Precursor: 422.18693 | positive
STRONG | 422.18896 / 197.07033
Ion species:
[M+Na]+
What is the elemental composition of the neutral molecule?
C22H29N3O2S
Deduced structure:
CC(C)NC(=O)CSc1ccccc1C(=O)N(C)CCN(C)c1ccccc1
Which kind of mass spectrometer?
Orbitrap ID-X
Which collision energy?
45% (normalized)
